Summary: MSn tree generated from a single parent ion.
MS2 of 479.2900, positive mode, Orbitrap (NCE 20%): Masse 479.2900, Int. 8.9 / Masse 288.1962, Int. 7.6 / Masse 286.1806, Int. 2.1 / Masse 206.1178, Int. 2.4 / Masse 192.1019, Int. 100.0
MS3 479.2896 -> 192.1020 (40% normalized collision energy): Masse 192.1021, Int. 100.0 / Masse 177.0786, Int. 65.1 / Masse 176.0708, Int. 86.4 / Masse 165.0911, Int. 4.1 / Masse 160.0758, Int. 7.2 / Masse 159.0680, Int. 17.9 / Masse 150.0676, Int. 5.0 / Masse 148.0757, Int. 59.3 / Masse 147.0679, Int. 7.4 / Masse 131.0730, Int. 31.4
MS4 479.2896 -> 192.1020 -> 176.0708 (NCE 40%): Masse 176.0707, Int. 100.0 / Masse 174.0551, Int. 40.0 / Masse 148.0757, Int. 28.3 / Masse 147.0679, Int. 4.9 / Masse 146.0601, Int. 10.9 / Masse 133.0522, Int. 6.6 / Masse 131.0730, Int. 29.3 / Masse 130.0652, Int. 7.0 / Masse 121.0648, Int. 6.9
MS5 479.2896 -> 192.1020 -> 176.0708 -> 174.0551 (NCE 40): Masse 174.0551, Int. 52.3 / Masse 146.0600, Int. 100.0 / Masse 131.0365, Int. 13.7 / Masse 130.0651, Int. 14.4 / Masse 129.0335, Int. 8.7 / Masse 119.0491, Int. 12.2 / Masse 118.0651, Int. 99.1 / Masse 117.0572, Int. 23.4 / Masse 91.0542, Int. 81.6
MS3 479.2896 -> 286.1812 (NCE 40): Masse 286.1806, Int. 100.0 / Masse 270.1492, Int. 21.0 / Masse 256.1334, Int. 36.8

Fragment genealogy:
C29H39N2O4+ -(C18H25NO2)-> C11H14NO2+ -(CH4)-> C10H10NO2+ -(H2)-> C10H8NO2+
C29H39N2O4+ -(C11H15NO2)-> C18H24NO2+
Q: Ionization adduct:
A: [M+H]+
Q: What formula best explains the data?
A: C29H38N2O4
Q: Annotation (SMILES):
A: C1(CC2=C(CC)CN3CCc4cc(OC)c(OC)cc4C3C2)NCCc2cc(OC)c(OC)cc21
Q: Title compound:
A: Dehydroemetine
